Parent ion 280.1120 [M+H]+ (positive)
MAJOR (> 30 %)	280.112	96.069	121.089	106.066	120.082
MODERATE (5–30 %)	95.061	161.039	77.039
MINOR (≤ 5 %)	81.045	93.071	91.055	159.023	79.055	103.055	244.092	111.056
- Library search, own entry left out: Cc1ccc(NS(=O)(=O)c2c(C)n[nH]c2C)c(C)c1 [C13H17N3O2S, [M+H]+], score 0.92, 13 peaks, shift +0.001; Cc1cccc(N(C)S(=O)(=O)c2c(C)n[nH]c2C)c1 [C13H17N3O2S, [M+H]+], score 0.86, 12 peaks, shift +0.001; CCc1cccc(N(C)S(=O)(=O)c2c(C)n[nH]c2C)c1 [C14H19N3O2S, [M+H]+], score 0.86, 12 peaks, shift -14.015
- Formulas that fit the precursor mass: C13H14F5N (+0.3 ppm), C13H17N3O2S (+2.1 ppm), C8H17F4N3OS (+6.7 ppm), C15H18ClNO2 (+7.6 ppm), C6H17F3N5O2P (-8.9 ppm); 23 CHNOPSFCl formulas within 10 ppm
- what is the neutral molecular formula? C13H17N3O2S
- Calculate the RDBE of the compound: 7
- SMILES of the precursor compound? Cc1ccc(NS(=O)(=O)c2c(C)n[nH]c2C)cc1C
- MS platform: Bruker timsTOF Pro 2
- Which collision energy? stepped 20/40/60 eV
- Collision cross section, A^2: 166.4
